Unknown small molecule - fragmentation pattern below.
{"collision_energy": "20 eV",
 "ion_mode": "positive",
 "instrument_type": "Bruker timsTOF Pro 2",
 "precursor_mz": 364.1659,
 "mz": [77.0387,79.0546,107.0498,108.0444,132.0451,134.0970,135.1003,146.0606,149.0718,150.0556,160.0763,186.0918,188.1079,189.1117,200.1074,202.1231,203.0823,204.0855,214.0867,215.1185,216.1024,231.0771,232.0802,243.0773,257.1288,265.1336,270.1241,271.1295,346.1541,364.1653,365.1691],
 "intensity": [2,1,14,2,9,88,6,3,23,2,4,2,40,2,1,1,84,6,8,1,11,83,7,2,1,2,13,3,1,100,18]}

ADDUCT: [M+H]+
FORMULA: C21H21N3O3
SMILES: CCc1ccc(N2CC(c3nc(COc4ccccc4)no3)CC2=O)cc1
